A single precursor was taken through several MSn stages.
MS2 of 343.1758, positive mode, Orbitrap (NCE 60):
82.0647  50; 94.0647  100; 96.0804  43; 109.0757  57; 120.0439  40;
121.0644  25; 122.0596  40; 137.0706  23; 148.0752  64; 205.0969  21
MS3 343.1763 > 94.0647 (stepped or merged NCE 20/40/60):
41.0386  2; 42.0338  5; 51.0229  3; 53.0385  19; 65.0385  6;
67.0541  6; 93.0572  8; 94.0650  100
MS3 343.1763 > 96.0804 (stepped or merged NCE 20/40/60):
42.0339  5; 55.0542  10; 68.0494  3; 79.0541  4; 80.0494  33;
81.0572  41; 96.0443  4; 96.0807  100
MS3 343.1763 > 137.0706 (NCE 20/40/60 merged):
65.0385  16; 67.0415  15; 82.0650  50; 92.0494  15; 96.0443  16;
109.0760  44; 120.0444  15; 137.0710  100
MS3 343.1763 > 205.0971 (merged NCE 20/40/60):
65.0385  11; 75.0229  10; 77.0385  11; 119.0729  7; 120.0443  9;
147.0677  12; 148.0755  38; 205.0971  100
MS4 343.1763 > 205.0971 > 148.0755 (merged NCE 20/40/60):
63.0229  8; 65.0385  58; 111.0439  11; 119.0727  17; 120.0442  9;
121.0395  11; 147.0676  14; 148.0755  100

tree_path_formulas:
C18H23N4O3+ -(C12H15N3O3)-> C6H8N+
C18H23N4O3+ -(C12H13N3O3)-> C6H10N+
C18H23N4O3+ -(C11H14N2O2)-> C7H9N2O+
C18H23N4O3+ -(C7H10N2O)-> C11H13N2O2+ -(C2H3NO)-> C9H10NO+
Which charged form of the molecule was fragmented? [M+H]+
Formula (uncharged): C18H22N4O3
In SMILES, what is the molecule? C(N)(=O)COc1ccc(C(CC)=NNC(=O)Cc2cccn2C)cc1
